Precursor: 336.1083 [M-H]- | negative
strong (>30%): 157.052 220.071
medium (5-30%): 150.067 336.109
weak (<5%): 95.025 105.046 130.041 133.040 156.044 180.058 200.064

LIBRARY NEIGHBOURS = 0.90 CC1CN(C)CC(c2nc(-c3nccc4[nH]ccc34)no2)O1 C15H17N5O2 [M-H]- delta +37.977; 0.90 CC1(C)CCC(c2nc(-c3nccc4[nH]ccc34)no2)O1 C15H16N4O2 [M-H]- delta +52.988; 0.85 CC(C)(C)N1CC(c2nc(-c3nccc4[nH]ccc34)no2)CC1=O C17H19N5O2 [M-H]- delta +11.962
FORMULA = C15H14F3N5O
GROUPS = tertiary amine, pyridine, pyrrolidine, trifluoromethyl
SMILES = FC(F)(F)CN1CCC(c2nc(-c3nccc4[nH]ccc34)no2)C1
INSTRUMENT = Bruker timsTOF Pro 2
COLLISION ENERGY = stepped 20/40/60 eV
CCS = 179.7
